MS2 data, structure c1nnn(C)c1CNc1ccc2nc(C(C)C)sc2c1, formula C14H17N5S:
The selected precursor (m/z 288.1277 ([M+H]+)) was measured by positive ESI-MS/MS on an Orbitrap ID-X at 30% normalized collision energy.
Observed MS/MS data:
288.128; I=17 "C14H18N5S+"
260.121; I=33
245.098; I=15
244.091; I=4
231.095; I=8
230.087; I=3
229.079; I=10
219.095; I=4
218.075; I=12
215.064; I=4
205.079; I=25 "C11H13N2S+"
193.079; I=100 "C10H13N2S+"
192.071; I=24 "C10H12N2S+"
191.064; I=3 "C10H11N2S+"
187.032; I=3 "C10H7N2S+"
178.056; I=16 "C9H10N2S+"
177.048; I=6 "C9H9N2S+"
151.032; I=11 "C7H7N2S+"
84.056; I=23 "C3H6N3+"
68.049; I=15
